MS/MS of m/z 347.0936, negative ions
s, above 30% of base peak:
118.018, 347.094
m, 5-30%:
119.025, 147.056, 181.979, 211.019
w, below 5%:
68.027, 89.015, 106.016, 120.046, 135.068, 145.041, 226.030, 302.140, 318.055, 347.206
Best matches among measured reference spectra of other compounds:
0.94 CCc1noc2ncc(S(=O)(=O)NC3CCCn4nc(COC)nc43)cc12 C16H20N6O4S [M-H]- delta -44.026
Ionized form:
[M-H]-
Candidate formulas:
C14H16N6O3S (+1.2 ppm), C10H24N2O7S2 (-4.6 ppm), C9H22FN4O5PS (-6.8 ppm), C10H18F2N2O9 (+8.2 ppm); 105 CHNOPSFCl formulas within 10 ppm
Suggest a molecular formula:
C14H16N6O3S
Annotate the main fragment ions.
226.030 C8H8N3O3S-; 211.019 C8H7N2O3S-; 147.056 C8H7N2O-; 119.025 C6H3N2O-
What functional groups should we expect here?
sulfonamide; pyridine
Structural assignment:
CCc1noc2ncc(S(=O)(=O)NC3CCCn4ncnc43)cc12
Structure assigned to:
3-ethyl-N-{5H,6H,7H,8H-[1,2,4]triazolo[1,5-a]pyridin-8-yl}-[1,2]oxazolo[5,4-b]pyridine-5-sulfonamide
Which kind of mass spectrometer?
Bruker timsTOF Pro 2
Which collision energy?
20/40/60 eV combined
Collision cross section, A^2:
176.7
